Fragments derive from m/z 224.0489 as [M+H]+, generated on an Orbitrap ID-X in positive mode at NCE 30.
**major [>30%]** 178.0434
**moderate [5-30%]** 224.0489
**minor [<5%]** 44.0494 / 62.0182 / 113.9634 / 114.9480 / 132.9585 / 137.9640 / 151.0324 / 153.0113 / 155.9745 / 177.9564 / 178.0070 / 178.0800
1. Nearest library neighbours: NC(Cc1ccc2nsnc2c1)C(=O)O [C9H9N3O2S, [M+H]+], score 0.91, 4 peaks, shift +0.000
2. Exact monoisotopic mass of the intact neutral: 223.0415
3. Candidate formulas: C9H9N3O2S (+0.3 ppm), C7H11FNO4P (+2.9 ppm), C6H10FN3O3S (-4.8 ppm); 6 CHNOPSFCl formulas within 5 ppm
4. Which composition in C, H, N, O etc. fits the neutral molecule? C9H9N3O2S
5. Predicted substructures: carboxylic acid; thiophene; pyrimidine
6. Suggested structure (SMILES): CC(Nc1ncnc2sccc12)C(=O)O
